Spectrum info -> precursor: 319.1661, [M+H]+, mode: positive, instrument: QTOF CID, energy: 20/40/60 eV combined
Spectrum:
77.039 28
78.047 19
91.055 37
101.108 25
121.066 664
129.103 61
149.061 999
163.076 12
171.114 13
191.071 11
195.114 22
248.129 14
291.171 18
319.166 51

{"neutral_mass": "318.1580", "precursor_ion": "C17H23N2O4+", "fragments": "149.061 C9H9O2+; 129.103 C6H13N2O+; 121.066 C8H9O+; 91.055 C7H7+", "diagnostic_ions": "91.055 = benzyl/tropylium, 77.039 = phenyl", "formula": "C17H22N2O4", "rdbe": "8", "groups": "amide, lactam, methoxy, benzene ring", "name": "4-[2-(6-methoxy-2,3-dihydro-1-benzofuran-3-yl)acetyl]-3-methyl-1,4-diazepan-2-one", "smiles": "COc1ccc2c(c1)OCC2CC(=O)N1CCCNC(=O)C1C"}
